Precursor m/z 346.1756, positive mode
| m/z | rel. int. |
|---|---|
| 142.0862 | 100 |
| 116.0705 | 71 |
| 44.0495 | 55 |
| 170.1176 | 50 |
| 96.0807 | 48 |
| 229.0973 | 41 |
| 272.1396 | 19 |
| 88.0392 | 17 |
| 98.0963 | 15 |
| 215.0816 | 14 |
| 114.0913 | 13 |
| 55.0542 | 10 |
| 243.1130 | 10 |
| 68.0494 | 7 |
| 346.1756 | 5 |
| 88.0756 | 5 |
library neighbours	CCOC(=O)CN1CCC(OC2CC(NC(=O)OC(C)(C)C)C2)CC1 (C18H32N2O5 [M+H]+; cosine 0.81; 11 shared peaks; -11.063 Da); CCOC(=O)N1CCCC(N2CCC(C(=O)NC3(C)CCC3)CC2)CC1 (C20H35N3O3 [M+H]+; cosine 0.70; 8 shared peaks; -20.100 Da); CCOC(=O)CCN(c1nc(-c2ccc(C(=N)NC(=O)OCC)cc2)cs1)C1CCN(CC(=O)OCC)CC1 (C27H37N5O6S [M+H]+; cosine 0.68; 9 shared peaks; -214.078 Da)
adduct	[M+H]+
candidate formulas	C15H27ClF3NO2 (+0.2 ppm), C18H23N3O4 (-1.5 ppm), C9H25FN7O4P (-1.9 ppm), C11H20FN9O3 (+2.9 ppm); 24 CHNOPSFCl formulas within 5 ppm
formula	C18H23N3O4
smiles	CCOC(=O)CN1CCC(N2CC(=O)N(c3ccccc3)C2=O)CC1
name	ethyl 2-(4-(2,4-dioxo-3-phenylimidazolidin-1-yl)piperidin-1-yl)acetate
instrument	Orbitrap ID-X
collision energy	NCE 45
